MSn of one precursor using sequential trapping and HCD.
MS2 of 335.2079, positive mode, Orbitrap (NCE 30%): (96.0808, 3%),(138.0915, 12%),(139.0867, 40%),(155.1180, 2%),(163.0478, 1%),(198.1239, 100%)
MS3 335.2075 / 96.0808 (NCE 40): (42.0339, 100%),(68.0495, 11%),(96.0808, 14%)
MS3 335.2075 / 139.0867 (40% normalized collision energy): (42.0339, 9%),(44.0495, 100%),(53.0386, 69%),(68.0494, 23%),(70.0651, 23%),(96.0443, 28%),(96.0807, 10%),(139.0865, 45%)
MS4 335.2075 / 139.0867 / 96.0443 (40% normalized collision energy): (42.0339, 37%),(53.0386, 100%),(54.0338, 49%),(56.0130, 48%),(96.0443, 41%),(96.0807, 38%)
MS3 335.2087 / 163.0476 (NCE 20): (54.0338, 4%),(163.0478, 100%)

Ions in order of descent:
C17H27N4O3+, minus C11H17N3O3 gives C6H10N+
C17H27N4O3+, minus C10H16N2O2 gives C7H11N2O+, minus C2H5N gives C5H6NO+
What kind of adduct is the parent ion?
[M+H]+
Which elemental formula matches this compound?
C17H26N4O3
In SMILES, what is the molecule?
N(C(=O)N1CCC(c2ccco2)C1)C1CCN(CC(=O)NC)CC1
